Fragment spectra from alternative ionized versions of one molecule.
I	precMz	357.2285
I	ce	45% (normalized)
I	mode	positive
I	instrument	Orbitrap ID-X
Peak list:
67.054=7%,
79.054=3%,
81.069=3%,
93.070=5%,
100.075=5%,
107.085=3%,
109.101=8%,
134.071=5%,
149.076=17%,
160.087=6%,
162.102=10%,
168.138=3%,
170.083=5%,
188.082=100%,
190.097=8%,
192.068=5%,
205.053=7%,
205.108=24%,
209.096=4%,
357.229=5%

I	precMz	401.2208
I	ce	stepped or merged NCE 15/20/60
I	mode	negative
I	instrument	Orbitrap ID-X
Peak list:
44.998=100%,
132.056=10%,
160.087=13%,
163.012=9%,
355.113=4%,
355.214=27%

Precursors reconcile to 356.2212 from 357.2285 as [M+H]+; 356.2226 from 401.2208 as [M+HCOO]-.
Question: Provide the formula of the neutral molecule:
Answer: C20H28N4O2
Question: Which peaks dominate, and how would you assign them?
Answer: from the [M+H]+ precursor, 205.108 C10H13N4O+, 190.097 C10H12N3O+, 188.082 C10H10N3O+, 162.102 C9H12N3+, 109.101 C8H13+
Question: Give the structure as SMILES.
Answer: CCn1ncc2cc(C(=O)NC3CCC4(CCOCC4)CC3)c(C)nc21
